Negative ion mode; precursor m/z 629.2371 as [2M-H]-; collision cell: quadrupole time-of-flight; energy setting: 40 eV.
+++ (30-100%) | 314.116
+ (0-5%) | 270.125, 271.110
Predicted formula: C16H17N3O4
Which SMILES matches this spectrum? CC1(C(=O)Nc2cccc(-c3noc(=O)[nH]3)c2)CC2CCC1O2
